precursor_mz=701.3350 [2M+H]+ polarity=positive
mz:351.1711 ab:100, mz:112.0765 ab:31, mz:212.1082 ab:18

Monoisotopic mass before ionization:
350.1630
Formula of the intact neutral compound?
C21H22N2O3
Which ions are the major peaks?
351.1711 C21H23N2O3+, 212.1082 C14H14NO+, 112.0765 C6H10NO+
Ring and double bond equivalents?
12
Structure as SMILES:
O=C1CCCCC(C(=O)Nc2cccc(-c3ccc4c(c3)CCO4)c2)N1
Which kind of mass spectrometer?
Bruker timsTOF Pro 2
Which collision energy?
40 eV
CCS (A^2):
261.4
